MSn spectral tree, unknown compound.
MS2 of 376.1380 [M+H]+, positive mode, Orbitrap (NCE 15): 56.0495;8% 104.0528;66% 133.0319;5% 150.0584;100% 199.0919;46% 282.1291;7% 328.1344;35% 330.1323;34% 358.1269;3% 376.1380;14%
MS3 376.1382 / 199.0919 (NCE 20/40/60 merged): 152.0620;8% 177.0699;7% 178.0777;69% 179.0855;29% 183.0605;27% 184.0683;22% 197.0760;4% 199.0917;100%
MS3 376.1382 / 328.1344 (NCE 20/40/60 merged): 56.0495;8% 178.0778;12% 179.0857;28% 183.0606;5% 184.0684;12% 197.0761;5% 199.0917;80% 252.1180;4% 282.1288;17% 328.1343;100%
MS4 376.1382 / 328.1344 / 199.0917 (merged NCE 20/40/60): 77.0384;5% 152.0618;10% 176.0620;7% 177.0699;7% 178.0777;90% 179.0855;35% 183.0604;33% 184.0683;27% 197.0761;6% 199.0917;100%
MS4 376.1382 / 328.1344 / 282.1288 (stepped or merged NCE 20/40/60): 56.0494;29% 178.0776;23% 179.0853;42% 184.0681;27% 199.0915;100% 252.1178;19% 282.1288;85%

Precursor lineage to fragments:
C20H23FNO3S+, minus C6H11NO3S gives C14H12F+
C20H23FNO3S+, minus CH4S gives C19H19FNO3+, minus C5H7NO3 gives C14H12F+
C20H23FNO3S+, minus CH4S gives C19H19FNO3+, minus CH2O2 gives C18H17FNO+
FORMULA	C20H22FNO3S
SMILES	c1(-c2ccccc2)ccc(C(C)C(=O)NC(CCSC)C(=O)O)cc1F
NAME	Flurbiprofen L-methionine
